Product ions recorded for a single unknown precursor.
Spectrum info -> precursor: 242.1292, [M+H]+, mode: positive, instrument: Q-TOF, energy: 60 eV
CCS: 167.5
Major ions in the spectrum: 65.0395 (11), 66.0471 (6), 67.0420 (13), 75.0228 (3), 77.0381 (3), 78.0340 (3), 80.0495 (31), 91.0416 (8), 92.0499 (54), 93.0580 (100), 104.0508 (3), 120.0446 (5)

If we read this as [M+H]+, the neutral should be 242.1292 - 1.0073 = 241.1219 Da.
Mass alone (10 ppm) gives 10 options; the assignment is C14H15N3O, error +1.7 ppm, RDBE 9.
Product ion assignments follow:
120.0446 C7H6NO+, loss of C7H10N2
93.0580 C6H7N+, loss of C8H9N2O
92.0499 C6H6N+, loss of C8H10N2O
91.0416 C6H5N+, loss of C8H11N2O
80.0495 C5H6N+, loss of C9H10N2O
Here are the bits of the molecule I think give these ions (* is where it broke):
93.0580 *Cc1ccncc1
92.0499 *Cc1ccncc1
91.0416 *Cc1ccncc1
80.0495 *c1ccncc1
Identified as CNC(=O)c1ccc(NCc2ccncc2)cc1 (molecular formula C14H15N3O).
